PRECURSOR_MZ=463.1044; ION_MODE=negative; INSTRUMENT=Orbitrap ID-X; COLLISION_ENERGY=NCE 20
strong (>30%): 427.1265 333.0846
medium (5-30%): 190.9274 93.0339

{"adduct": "[M+Cl]-", "candidate_formulas": "C23H19F3N2O3 (+0.5 ppm), C16H29Cl2F3O5 (+1.4 ppm), C23H22ClF5 (+4.6 ppm); 115 CHNOPSFCl formulas within 5 ppm", "formula": "C23H19F3N2O3", "fragments": "427.1265 C23H18F3N2O3-", "smiles": "O=C(Nc1ccccc1C(=O)NCCOc1ccccc1)c1ccccc1C(F)(F)F"}
